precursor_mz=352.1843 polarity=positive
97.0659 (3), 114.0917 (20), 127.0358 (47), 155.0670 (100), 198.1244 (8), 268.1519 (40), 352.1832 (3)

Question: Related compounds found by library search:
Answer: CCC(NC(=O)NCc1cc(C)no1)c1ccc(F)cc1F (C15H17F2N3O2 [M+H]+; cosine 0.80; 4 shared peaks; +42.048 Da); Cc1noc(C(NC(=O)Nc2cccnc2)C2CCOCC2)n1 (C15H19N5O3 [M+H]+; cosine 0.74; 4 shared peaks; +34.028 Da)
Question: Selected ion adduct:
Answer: [M+H]+
Question: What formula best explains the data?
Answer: C18H23F2N3O2
Question: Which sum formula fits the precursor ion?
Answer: C18H24F2N3O2+
Question: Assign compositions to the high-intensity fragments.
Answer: 268.1519 C15H20F2NO+, 155.0670 C9H9F2+, 127.0358 C7H5F2+
Question: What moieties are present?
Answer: secondary amine, benzene ring, aryl fluoride
Question: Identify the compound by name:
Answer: [1-(2,4-difluorophenyl)propyl][(3-methyl-1,2,4-oxadiazol-5-yl)(oxan-4-yl)methyl]amine
Question: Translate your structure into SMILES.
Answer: c1cc(C(CC)NC(c2nc(C)no2)C2CCOCC2)c(F)cc1F
Question: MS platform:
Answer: Bruker timsTOF Pro 2
Question: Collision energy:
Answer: 20 eV
Question: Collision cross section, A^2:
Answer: 176.5
